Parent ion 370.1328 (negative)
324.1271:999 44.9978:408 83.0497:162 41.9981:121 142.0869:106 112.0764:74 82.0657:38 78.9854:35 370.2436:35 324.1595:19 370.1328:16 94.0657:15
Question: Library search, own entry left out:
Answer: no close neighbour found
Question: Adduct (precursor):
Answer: [M+HCOO]-
Question: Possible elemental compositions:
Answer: C19H20ClN3 (+0.1 ppm), C16H23NO4S (-0.6 ppm), C9H23N7O2S2 (-2.7 ppm); 20 CHNOPSFCl formulas within 5 ppm
Question: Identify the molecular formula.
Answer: C16H23NO4S
Question: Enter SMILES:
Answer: c1c(CNC(=O)C2(C(C)C)COC2)ccc(C)c1S(C)(=O)=O
Question: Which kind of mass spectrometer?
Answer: Orbitrap ID-X
Question: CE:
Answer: NCE 15/20/60 merged
